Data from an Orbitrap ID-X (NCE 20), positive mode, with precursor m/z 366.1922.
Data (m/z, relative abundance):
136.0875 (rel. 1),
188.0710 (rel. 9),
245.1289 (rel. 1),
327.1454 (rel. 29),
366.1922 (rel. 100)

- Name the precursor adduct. [M+H]+
- Formula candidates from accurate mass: C12H24F5N5O2 (-0.3 ppm), C20H23N5O2 (-0.7 ppm), C14H29Cl2N7 (-3.4 ppm); 20 CHNOPSFCl formulas within 5 ppm
- What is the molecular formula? C20H23N5O2
- double_bond_equivalents: 12
- Structure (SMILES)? O=C(NC1CC1)c1ccc(C(=O)N2CCCN(c3cccnn3)CC2)cc1
